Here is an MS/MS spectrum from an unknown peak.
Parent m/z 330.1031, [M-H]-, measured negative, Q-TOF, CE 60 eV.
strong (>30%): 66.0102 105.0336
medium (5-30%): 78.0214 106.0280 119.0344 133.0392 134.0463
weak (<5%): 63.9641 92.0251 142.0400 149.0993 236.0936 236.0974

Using [M-H]-, the arithmetic 330.1031 + 1.0073 gives 331.1104 Da for M.
Mass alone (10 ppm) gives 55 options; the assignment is C15H17N5O2S, error +0.2 ppm, RDBE 10.
Working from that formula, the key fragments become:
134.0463 C5H4N5-, loss of C10H12O2S
119.0344 C5H3N4-, loss of C10H13NO2S
Interpreted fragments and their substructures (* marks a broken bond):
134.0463 *Nc1nc2ncccn2n1
119.0344 *c1nc2ncccn2n1
Answer: C15H17N5O2S, c1cnc2nc(NS(=O)(=O)c3ccccc3C(C)(C)C)nn2c1
